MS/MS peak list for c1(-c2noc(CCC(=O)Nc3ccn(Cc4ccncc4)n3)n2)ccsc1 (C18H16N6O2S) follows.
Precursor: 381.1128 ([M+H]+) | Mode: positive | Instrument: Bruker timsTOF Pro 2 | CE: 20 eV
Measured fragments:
strong (>30%): 179.0279 [C8H7N2OS+] 207.0227 257.1035 381.1133 [C18H17N6O2S+]
medium (5-30%): 175.0984 [C9H11N4+] 229.1091 [C12H13N4O+]
weak (<5%): 302.0707 [C13H12N5O2S+] 363.1015 [C18H15N6OS+]
